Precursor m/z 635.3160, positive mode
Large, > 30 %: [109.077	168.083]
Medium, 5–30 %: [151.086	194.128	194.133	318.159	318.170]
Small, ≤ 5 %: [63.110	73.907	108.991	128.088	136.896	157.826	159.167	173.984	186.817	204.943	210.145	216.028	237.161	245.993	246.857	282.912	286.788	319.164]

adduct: [2M+H]+
formula: C17H20FN3O2
smiles: O=C(CCc1c(C)n[nH]c1C)N1CCOc2ccc(F)cc2C1
name: 3-(3,5-dimethyl-1H-pyrazol-4-yl)-1-(7-fluoro-2,3,4,5-tetrahydro-1,4-benzoxazepin-4-yl)propan-1-one
instrument: Bruker timsTOF Pro 2
collision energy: 60 eV
ccs: 234.6
